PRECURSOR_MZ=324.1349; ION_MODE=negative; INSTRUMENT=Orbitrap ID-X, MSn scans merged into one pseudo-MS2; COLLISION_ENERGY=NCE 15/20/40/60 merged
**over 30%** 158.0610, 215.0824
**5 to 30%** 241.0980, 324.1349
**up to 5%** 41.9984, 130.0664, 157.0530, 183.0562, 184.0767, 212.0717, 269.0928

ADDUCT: [M-H]-
FORMULA: C18H19N3O3
GROUPS: amide; benzene ring; pyridine
SMILES: CCc1nocc1CN(C)C(=O)c1ccc2c(C)cc(=O)[nH]c2c1
